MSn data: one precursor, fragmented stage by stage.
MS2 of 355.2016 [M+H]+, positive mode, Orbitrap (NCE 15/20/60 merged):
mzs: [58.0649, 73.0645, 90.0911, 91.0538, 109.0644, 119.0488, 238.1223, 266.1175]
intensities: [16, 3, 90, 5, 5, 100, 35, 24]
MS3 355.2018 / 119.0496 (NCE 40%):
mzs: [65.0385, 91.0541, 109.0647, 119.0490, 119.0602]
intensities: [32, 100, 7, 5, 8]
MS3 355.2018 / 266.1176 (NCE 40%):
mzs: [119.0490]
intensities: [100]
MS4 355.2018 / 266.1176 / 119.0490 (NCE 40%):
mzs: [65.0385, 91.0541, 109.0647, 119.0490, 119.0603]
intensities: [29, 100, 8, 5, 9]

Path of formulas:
C21H27N2O3+, minus C13H20N2O2 gives C8H7O+
C21H27N2O3+, minus C4H11NO gives C17H16NO2+, minus C9H9NO gives C8H7O+
Question: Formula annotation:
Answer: C21H26N2O3
Question: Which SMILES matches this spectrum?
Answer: COCCCNC(=O)C(Cc1ccccc1)NC(=O)c1ccc(C)cc1
